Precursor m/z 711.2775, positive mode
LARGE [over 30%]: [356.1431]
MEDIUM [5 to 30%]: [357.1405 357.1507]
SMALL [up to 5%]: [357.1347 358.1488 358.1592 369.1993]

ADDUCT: [2M+H]+
FORMULA: C19H21N3O2S
INSTRUMENT: Bruker timsTOF Pro 2
COLLISION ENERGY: 20 eV
CCS: 262.9
